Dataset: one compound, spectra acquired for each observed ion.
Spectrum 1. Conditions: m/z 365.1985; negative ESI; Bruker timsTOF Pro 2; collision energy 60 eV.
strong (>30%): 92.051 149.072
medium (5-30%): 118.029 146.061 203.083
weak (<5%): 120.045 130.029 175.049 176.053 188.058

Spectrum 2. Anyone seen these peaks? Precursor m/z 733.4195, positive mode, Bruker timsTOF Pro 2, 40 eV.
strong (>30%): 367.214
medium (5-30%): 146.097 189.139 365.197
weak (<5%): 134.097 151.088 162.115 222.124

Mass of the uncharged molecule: 366.2058 from 365.1985 as [M-H]-, 366.2061 from 733.4195 as [2M+H]+.
Q: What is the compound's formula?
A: C21H26N4O2
Q: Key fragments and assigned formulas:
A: from the [M-H]- precursor, 203.083 C11H11N2O2-, 149.072 C8H9N2O-, 146.061 C9H8NO-, 118.029 C7H4NO-, 92.051 C6H6N-
Q: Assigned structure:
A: CNC(=O)c1cccc(NC(=O)C(C)N2CCN(C)c3ccccc3C2)c1
Q: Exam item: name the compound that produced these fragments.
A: N-methyl-3-[2-(1-methyl-2,3,4,5-tetrahydro-1H-1,4-benzodiazepin-4-yl)propanamido]benzamide
